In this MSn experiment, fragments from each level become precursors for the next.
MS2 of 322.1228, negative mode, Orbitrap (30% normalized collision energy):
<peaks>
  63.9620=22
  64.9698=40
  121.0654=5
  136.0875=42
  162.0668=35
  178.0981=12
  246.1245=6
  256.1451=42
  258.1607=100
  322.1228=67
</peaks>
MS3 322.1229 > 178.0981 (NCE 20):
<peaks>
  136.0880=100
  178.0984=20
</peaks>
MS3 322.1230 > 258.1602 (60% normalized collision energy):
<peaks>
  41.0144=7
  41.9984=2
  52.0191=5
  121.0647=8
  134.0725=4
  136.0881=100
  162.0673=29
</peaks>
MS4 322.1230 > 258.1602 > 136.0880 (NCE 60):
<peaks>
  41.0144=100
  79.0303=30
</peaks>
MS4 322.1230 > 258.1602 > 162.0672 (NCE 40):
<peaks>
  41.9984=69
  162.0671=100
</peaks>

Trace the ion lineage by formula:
C15H20N3O3S- -(C6H8O2S)-> C9H12N3O-
C15H20N3O3S- -(O2S)-> C15H20N3O- -(C8H10O)-> C7H10N3-
C15H20N3O3S- -(O2S)-> C15H20N3O- -(C7H12)-> C8H8N3O-
Ion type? [M-H]-. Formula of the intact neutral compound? C15H21N3O3S. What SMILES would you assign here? C1CC2(CCS1(=O)=O)CC2C(=O)Nc1n[nH]c(C2CC2)c1C.
